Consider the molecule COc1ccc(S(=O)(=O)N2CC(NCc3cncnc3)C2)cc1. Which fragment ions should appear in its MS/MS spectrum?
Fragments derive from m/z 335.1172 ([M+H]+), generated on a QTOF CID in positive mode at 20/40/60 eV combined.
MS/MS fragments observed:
- strong [>30%]: 77.0387 [C6H5+], 92.0260, 95.0608 [C5H7N2+], 107.0496 [C7H7O+], 123.0445, 171.0115 [C7H7O3S+], 335.1179 [C15H19N4O3S+]
- medium [5-30%]: 79.0542 [C6H7+], 93.0452 [C5H5N2+], 119.0606 [C7H7N2+], 122.0713 [C6H8N3+], 135.0559, 136.0874 [C7H10N3+], 146.0120, 148.0874 [C8H10N3+], 173.0077, 226.0535 [C10H12NO3S+], 239.0700, 241.0669
CCS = 174.1
